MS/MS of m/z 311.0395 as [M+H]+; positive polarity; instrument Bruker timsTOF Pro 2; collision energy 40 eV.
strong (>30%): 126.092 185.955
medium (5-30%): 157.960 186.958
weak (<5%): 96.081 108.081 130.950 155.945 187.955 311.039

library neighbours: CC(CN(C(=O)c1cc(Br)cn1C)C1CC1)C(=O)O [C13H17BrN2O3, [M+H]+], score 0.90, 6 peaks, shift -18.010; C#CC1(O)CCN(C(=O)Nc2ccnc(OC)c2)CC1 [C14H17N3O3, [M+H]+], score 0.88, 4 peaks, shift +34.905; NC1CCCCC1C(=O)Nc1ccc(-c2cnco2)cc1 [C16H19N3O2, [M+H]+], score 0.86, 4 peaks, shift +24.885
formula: C13H15BrN2O2
fragments: 185.955 C6H5BrNO+; 157.960 C5H5BrN+; 126.092 C7H12NO+
groups: amide; pyridine; morpholine; aryl bromide
smiles: O=C(c1cncc(Br)c1)N1CCOC2CCCC21
